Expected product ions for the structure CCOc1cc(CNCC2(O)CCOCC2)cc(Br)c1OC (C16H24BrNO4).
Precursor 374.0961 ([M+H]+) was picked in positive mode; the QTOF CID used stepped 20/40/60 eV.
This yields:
| M/Z | relative abundance [%] | label |
| ---: | ---: | ---: |
| 121.0294 | 4 |  |
| 171.9528 | 6 | C6H5BrO+ |
| 199.9476 | 6 | C7H5BrO2+ |
| 214.9712 | 35 | C8H8BrO2+ |
| 243.0027 | 100 | C10H12BrO2+ |
